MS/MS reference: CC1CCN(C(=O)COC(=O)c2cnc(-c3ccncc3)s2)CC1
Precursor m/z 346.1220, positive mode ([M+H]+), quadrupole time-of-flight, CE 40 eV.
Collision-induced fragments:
98.0975 [68] = C6H12N+
105.0456 [37]
112.1130 [258] = C7H14N+
162.0255 [59] = C8H6N2S+
163.0335 [619] = C8H7N2S+
175.0335 [27] = C9H7N2S+
176.0412 [190] = C9H8N2S+
203.0293 [27] = C10H7N2OS+
207.0235 [495]
219.0230 [30] = C10H7N2O2S+
272.1225 [39]
288.1171 [25] = C15H18N3OS+
346.1227 [1000] = C17H20N3O3S+
